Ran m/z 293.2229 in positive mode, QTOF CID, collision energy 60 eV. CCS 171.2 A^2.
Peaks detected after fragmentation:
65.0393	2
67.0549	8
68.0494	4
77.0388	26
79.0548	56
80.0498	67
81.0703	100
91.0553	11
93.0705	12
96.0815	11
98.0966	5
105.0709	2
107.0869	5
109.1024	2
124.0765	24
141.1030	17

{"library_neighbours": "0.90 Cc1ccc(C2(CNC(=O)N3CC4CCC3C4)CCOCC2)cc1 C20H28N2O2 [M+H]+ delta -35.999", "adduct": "[M+H]+", "candidate_formulas": "C17H28N2O2 (+1.9 ppm), C14H29FN2O3 (-2.0 ppm), C10H25FN8O (+7.1 ppm); 8 CHNOPSFCl formulas within 10 ppm", "formula": "C17H28N2O2", "precursor_ion": "C17H29N2O2+", "fragments": "141.1030 C7H13N2O+; 124.0765 C7H10NO+; 96.0815 C6H10N+; 93.0705 C7H9+; 81.0703 C6H9+; 80.0498 C5H6N+; 79.0548 C6H7+; 77.0388 C6H5+", "rdbe": "5", "groups": "urea, piperidine, pyrrolidine", "name": "N-{1-oxaspiro[5.5]undecan-4-yl}-2-azabicyclo[2.2.1]heptane-2-carboxamide", "smiles": "O=C(NC1CCOC2(CCCCC2)C1)N1CC2CCC1C2"}
